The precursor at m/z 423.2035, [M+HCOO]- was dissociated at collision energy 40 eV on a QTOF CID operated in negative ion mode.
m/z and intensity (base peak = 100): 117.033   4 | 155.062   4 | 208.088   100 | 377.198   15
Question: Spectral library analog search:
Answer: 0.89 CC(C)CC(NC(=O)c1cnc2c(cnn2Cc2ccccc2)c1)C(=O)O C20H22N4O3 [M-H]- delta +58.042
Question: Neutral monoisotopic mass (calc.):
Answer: 378.2056
Question: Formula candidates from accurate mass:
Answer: C22H26N4O2 (-0.7 ppm), C16H31ClF4N2O (-2.1 ppm), C19H32F2O3S (+3.4 ppm), C11H26N10O5 (-9.2 ppm); 52 CHNOPSFCl formulas within 10 ppm
Question: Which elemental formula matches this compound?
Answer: C22H26N4O2
Question: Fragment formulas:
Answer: 377.198 C22H25N4O2-, 208.088 C13H10N3-
Question: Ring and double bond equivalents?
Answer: 12
Question: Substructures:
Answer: amide, benzene ring, pyridine, pyrazole
Question: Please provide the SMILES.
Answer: c12cnn(Cc3ccccc3)c1ncc(C(=O)NCCC1CC(OCC)C1)c2
